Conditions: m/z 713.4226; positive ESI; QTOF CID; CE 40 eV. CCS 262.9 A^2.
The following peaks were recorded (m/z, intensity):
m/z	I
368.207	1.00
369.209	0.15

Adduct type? [2M+Na]+. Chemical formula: C18H27N5O2.
